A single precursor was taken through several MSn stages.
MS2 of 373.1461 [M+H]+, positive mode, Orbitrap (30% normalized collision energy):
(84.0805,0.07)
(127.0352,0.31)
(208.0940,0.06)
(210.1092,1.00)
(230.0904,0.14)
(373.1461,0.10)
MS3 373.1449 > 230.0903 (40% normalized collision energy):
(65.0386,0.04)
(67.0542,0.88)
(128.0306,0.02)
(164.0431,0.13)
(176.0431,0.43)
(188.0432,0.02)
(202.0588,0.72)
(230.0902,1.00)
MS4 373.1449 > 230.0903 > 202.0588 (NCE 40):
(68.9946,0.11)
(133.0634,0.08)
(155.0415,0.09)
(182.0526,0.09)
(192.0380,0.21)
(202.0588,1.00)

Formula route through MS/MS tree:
C17H18F5N4+ -(C7H7F2N)-> C10H11F3N3+ -(C2H4)-> C8H7F3N3+
formula	C17H17F5N4
class	Piperidines / Benzylpiperidines
smiles	Fc1ccc(CN2CCC(Nc3ccc(C(F)(F)F)nn3)CC2)cc1F
